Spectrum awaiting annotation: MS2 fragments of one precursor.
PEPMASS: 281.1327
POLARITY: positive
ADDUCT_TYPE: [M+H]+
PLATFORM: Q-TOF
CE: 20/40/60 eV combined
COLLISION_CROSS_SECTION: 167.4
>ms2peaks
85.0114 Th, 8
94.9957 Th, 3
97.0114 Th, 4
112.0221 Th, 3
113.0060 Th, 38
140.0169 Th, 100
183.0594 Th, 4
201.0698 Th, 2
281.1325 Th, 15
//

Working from [M+H]+: M = 281.1327 - 1.0073 = 280.1254 Da.
A 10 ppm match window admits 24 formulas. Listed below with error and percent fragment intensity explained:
C11H21FN2O3S -1.0 ppm, 34%
C14H20N2O2S +3.1 ppm, 100%
C7H17FN8OS +8.6 ppm, 99%
C14H20N2O2S accounts for the largest share of fragment intensity and is selected (+3.1 ppm, RDBE 6).
Annotated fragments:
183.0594 C8H11N2OS+, loss of C6H10O
140.0169 C6H6NOS+, loss of C8H15NO
113.0060 C5H5OS+, loss of C9H16N2O
97.0114 C5H5S+, loss of C9H16N2O2
94.9957 C5H3S+, loss of C9H18N2O2
85.0114 C4H5S+, loss of C10H16N2O2
Proposed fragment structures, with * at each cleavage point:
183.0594 *CCN(*)Cc1cc(C(N)=O)cs1
140.0169 *Cc1cc(C(N)=O)cs1
113.0060 *C(=O)c1csc(*)c1
97.0114 *Cc1cc(*)cs1
Solution: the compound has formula C14H20N2O2S and SMILES s1cc(C(N)=O)cc1CN1CCOCC12CCCC2.
